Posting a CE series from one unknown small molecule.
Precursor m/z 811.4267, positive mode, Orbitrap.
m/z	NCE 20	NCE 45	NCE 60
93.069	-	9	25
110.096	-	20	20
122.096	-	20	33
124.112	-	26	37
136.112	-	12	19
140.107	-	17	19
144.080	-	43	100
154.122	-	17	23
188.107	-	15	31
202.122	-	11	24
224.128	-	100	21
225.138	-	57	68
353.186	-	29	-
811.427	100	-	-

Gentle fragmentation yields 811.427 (C46H59N4O9+) as the main ion, while stronger fragmentation makes 144.080 (C10H10N+) the main ion.
- Name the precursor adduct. [M+H]+
- State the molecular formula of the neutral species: C46H58N4O9
- Identify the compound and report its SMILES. CCC1(O)CC2CN(CCc3c([nH]c4ccccc34)C(C(=O)OC)(c3cc4c(cc3OC)N(C)C3C(O)(C(=O)OC)C(OC(C)=O)C5(CC)C=CCN6CCC43C65)C2)C1
- Proper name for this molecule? vinblastine
